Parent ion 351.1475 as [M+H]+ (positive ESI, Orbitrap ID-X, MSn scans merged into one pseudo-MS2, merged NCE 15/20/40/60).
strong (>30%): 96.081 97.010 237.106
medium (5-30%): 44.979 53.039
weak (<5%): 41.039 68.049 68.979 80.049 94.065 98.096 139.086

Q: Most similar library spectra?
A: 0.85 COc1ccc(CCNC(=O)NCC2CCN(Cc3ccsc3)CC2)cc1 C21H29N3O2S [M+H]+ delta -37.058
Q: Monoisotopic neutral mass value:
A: 350.1413
Q: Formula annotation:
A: C16H22N4O3S
Q: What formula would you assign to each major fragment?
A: 237.106 C12H17N2OS+, 139.086 C7H11N2O+, 97.010 C5H5S+, 96.081 C6H10N+, 68.049 C4H6N+, 53.039 C4H5+, 41.039 C3H5+
Q: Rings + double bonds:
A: 8
Q: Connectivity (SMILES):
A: C(NC(=O)CN1CCCCC1c1nc(COC)no1)c1cccs1
